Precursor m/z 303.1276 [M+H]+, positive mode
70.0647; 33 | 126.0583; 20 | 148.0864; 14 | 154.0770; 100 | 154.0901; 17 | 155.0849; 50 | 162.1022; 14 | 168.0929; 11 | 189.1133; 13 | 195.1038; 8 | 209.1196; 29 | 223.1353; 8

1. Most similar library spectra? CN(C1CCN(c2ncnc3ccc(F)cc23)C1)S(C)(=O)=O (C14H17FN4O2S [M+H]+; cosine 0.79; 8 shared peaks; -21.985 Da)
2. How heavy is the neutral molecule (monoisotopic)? 302.1213
3. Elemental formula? C12H19FN4O2S
4. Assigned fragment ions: 209.1196 C10H14FN4+; 195.1038 C9H12FN4+; 189.1133 C10H13N4+; 168.0929 C8H11FN3+; 162.1022 C9H12N3+; 154.0770 C7H9FN3+; 148.0864 C8H10N3+; 70.0647 C4H8N+
5. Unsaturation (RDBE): 5
6. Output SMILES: CCc1ncnc(N2CCC(N(C)S(C)(=O)=O)C2)c1F
7. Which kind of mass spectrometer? Orbitrap ID-X
8. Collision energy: 60% (normalized)
